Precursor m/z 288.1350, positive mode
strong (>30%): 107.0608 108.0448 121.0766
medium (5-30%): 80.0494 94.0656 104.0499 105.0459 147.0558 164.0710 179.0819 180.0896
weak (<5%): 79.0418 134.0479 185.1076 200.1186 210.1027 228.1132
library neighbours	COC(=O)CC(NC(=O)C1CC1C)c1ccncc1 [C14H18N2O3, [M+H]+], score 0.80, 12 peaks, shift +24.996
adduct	[M+H]+
candidate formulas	C15H17N3O3 (+2.5 ppm), C12H24ClF2NS (-3.1 ppm), C10H23FNO5P (-7.2 ppm); 27 CHNOPSFCl formulas within 10 ppm
formula	C15H17N3O3
fragments	180.0896 C9H12N2O2+, 179.0819 C9H11N2O2+, 147.0558 C8H7N2O+, 121.0766 C7H9N2+, 108.0448 C6H6NO+, 107.0608 C6H7N2+, 94.0656 C6H8N+, 80.0494 C5H6N+
smiles	COC(=O)CC(NC(=O)c1cccn1C)c1ccncc1
instrument	Bruker timsTOF Pro 2
collision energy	40 eV
ccs	172.9
